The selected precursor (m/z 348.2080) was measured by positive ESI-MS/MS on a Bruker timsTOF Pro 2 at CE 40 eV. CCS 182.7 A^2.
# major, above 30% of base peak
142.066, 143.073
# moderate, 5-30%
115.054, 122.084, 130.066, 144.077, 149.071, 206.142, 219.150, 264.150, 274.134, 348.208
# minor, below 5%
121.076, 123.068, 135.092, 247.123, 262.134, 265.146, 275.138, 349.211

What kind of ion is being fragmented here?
[M+H]+
Calc. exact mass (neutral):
347.1998
Anyone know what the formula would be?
C22H25N3O
Fragment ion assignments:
274.134 C18H16N3+; 143.073 C10H9N+; 142.066 C10H8N+
Which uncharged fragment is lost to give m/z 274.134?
C4H10O
Double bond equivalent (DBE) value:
12
Annotated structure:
n1cc(CNc2ccc(C)c(NC(=O)C(C)(C)C)c2)cc2ccccc12
